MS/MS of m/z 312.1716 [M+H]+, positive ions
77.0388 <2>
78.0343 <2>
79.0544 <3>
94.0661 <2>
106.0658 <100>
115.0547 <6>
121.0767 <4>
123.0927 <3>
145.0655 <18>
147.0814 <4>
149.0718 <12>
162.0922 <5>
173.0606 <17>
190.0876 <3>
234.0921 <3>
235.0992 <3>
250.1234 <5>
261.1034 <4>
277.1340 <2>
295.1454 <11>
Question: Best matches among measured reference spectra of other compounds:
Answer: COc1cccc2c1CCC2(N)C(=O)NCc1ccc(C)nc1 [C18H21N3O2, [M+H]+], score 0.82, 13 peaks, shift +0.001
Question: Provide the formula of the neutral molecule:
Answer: C18H21N3O2
Question: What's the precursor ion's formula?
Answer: C18H22N3O2+
Question: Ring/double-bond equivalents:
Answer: 10
Question: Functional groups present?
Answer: amide, methoxy, primary amine, benzene ring, pyridine
Question: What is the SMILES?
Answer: COc1cccc2c1CCC2(N)C(=O)NCc1cccnc1C
Question: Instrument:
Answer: Bruker timsTOF Pro 2
Question: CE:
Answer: 40 eV
Question: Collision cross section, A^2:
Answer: 176.2
